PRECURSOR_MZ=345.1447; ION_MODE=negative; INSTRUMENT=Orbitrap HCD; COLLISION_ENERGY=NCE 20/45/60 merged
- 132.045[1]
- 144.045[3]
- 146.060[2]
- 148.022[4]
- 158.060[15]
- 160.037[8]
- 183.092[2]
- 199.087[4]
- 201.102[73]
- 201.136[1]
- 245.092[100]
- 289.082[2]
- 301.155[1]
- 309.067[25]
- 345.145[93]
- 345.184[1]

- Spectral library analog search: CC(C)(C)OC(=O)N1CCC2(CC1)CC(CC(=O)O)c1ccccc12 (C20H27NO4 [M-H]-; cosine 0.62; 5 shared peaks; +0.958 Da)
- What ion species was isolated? [M-H]-
- Formula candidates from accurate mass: C18H25ClF2O2 (+2.5 ppm), C18H22N2O5 (-2.6 ppm), C11H22N8O3S (-4.6 ppm); 31 CHNOPSFCl formulas within 5 ppm
- Formula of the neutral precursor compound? C18H22N2O5
- Propose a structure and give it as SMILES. CC(C)(C)OC(=O)N1CCC2(CC1)C(=O)Nc1ccc(C(=O)O)cc12
